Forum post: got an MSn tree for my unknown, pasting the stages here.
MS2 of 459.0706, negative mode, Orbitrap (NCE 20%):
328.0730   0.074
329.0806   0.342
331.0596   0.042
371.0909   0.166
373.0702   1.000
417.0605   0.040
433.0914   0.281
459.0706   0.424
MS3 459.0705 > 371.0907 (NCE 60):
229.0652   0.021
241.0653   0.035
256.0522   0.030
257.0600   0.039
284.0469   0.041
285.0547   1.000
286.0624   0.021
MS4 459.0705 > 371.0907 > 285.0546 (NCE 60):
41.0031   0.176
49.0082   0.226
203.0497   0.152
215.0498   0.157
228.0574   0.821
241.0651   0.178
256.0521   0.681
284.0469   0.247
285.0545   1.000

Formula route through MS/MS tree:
C25H15O9- -(C2O4)-> C23H15O5-
1. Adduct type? [M-H]-
2. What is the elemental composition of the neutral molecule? C25H16O9
3. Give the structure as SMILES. CC(=O)Oc1ccc2c(c1)Oc1cc(OC(C)=O)ccc1C21OC(=O)c2cc(C(=O)O)ccc21
4. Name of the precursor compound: 5-Carboxyfluorescein diacetate
